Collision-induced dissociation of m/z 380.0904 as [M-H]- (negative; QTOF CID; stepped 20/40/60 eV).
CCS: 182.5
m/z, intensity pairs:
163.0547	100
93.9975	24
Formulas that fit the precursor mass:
C16H16FN3O7 (+1.2 ppm), C14H18F3N3O4S (+1.7 ppm), C15H24ClNO6S (-9.5 ppm); 149 CHNOPSFCl formulas within 10 ppm
Anyone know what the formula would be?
C14H18F3N3O4S
Note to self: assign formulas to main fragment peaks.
163.0547 C5H11N2O2S-, 93.9975 CH4NO2S-
Unsaturation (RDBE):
6
Report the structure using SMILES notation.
CNS(=O)(=O)C1CCN(C(=O)NCc2ccc(OC(F)(F)F)cc2)C1
